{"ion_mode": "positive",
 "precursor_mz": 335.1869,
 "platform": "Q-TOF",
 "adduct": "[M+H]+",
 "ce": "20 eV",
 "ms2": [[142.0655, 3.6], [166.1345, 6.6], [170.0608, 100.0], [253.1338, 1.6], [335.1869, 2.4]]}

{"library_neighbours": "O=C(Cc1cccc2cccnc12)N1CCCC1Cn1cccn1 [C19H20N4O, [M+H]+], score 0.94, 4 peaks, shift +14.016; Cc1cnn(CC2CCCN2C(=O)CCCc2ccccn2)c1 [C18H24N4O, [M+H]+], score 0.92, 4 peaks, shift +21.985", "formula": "C20H22N4O", "fragments": "170.0608 C11H8NO+, 166.1345 C9H16N3+, 142.0655 C10H8N+", "smiles": "Cc1cnn(CC2CCCN2C(=O)Cc2cccc3cccnc23)c1"}
